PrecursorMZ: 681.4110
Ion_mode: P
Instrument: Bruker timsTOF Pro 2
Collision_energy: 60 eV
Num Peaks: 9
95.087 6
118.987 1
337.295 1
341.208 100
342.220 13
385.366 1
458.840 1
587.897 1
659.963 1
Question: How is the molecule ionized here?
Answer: [2M+H]+
Question: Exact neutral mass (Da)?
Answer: 340.2012
Question: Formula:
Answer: C18H24N6O
Question: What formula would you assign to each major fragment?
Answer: 341.208 C18H25N6O+; 95.087 C7H11+
Question: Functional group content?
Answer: amide, piperidine
Question: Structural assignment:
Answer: O=C(NC(C1CC1)C1CC1)C1CCN(c2ccc3nncn3n2)CC1
